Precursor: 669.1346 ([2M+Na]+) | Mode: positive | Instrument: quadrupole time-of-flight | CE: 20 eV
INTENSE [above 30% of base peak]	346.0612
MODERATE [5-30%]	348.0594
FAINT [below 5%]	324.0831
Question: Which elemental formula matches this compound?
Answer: C17H13N3O2S
